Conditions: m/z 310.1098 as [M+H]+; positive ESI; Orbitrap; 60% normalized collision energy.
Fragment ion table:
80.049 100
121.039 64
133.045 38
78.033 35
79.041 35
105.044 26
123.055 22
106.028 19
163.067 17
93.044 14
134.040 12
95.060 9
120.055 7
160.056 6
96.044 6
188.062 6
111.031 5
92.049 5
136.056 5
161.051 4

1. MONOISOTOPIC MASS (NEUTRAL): 309.1026
2. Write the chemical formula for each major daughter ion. 121.039 C6H5N2O+; 80.049 C5H6N+; 78.033 C5H4N+
3. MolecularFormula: C16H12FN5O
4. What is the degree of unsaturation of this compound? 13
5. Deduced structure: O=C(NN=Cc1cn[nH]c1-c1ccc(F)cc1)c1ccncc1
6. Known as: N'-{[3-(4-fluorophenyl)-1H-pyrazol-4-yl]methylene}isonicotinohydrazide
